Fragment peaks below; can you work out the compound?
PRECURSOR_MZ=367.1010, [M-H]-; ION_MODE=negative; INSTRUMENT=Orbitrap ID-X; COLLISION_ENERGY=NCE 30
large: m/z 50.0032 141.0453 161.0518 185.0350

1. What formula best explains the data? C19H14F2N4O2
2. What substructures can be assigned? amide, benzene ring, pyrazole, aryl fluoride
3. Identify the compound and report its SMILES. C=CC(=O)Nc1cc(NC(=O)c2cnn(-c3ccccc3F)c2)ccc1F
